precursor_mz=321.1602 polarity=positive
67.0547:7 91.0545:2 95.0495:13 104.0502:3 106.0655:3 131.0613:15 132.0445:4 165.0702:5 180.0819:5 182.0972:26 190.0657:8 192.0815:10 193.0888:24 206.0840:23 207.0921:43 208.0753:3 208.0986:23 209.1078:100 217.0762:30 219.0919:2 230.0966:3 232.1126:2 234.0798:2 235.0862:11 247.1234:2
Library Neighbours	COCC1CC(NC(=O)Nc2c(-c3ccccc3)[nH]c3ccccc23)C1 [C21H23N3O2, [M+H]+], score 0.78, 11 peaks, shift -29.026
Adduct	[M+H]+
Candidate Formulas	C20H20N2O2 (+1.4 ppm), C18H25O3P (-3.8 ppm), C19H25ClO2 (-4.3 ppm), C12H25ClN6S (-6.5 ppm), C14H25ClN2O4 (+8.2 ppm); 35 CHNOPSFCl formulas within 10 ppm
Formula	C20H20N2O2
Groups	amide; alcohol; benzene ring; indole
Smiles	O=C(Nc1c(-c2ccccc2)[nH]c2ccccc12)C(O)C1CCC1
Name	2-cyclobutyl-2-hydroxy-N-(2-phenyl-1H-indol-3-yl)acetamide
Instrument	Bruker timsTOF Pro 2
Collision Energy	40 eV
Ccs	177.1
